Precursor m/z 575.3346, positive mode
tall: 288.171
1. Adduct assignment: [2M+H]+
2. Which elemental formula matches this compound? C16H21N3O2
3. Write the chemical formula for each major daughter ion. 288.171 C16H22N3O2+
4. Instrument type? Bruker timsTOF Pro 2
5. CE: 20 eV
6. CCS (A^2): 247.1
